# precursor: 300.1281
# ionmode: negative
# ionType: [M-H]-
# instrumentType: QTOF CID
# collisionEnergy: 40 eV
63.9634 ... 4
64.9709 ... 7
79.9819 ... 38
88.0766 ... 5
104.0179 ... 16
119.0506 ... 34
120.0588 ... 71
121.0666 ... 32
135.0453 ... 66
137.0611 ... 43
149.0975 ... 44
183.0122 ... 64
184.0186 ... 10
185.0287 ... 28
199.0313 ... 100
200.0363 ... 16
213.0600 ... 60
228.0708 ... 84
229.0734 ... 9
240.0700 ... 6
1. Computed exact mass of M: 301.1348
2. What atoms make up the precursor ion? C14H22NO4S-
3. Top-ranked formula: C14H23NO4S
4. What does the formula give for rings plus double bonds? 4
5. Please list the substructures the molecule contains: alcohol, sulfonamide, benzene ring
6. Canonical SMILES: c1(C)cc(C)c(OCC)cc1S(=O)(=O)NC(CC)CO
